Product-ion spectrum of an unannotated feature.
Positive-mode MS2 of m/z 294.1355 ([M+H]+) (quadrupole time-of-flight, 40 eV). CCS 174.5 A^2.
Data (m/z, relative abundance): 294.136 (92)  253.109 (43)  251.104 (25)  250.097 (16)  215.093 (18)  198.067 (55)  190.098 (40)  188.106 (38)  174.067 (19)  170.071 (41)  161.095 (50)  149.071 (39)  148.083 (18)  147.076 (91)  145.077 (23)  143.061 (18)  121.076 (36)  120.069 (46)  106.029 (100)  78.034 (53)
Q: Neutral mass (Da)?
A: 293.1277
Q: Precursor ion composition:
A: C16H16N5O+
Q: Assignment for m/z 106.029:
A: C6H4NO+
Q: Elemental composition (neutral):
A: C16H15N5O
Q: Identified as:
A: N-[6-(3,5-dimethyl-1H-pyrazol-1-yl)pyridin-3-yl]pyridine-3-carboxamide
Q: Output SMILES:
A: c1nc(-n2nc(C)cc2C)ccc1NC(=O)c1cccnc1
